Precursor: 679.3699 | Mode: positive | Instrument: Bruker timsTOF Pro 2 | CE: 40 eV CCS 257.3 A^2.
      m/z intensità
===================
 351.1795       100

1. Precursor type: [2M+Na]+
2. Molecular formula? C18H24N4O2
